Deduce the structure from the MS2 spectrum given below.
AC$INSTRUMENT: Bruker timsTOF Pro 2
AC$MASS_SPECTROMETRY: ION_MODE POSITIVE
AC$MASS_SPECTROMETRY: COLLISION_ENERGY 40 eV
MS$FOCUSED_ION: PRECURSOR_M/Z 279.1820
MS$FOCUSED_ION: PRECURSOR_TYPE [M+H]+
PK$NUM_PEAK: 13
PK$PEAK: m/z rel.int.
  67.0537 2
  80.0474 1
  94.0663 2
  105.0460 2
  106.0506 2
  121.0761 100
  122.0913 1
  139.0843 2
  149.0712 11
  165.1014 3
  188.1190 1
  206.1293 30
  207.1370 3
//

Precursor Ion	C14H23N4O2+
Formula	C14H22N4O2
Rdbe	6
Groups	amide; aniline nitrogen; pyridine
Smiles	CN(C)C(=O)C(C)(C)NC(=O)c1cc(N(C)C)ccn1
